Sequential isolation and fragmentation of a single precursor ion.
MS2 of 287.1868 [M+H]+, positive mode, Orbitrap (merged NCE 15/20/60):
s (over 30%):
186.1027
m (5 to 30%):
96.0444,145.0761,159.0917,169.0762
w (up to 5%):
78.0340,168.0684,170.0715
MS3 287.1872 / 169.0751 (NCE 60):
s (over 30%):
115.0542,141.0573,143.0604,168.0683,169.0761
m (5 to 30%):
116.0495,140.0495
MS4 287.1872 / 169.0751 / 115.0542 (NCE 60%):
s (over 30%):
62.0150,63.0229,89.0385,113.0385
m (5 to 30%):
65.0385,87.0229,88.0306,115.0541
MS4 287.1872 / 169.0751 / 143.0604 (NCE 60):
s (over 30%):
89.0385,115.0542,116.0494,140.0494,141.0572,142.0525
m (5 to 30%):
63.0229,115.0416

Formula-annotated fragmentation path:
C16H23N4O+, minus C5H14N2O gives C11H9N2+, minus C2H2N2 gives C9H7+
C16H23N4O+, minus C5H14N2O gives C11H9N2+, minus C2H2 gives C9H7N2+
Q: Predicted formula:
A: C16H22N4O
Q: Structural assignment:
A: Cc1nn(-c2ccccn2)c(C)c1CNCC1CCCO1
